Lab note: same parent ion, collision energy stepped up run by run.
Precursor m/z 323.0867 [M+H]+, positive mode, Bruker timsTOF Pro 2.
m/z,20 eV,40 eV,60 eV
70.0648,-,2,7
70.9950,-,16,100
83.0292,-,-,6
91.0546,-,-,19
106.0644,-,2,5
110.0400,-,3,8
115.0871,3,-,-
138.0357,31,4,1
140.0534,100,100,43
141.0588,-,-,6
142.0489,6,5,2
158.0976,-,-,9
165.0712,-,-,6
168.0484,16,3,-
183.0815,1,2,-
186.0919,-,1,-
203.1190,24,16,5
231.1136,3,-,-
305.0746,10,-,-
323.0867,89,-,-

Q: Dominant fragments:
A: 140.0534 C7H10NS+; 138.0357 C7H5FNO+
Q: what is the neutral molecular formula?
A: C15H15FN2O3S
Q: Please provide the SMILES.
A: CC(C)c1nc(CC(=O)Nc2ccc(F)c(C(=O)O)c2)cs1
Q: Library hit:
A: 2-fluoro-5-{2-[2-(propan-2-yl)-1,3-thiazol-4-yl]acetamido}benzoic acid
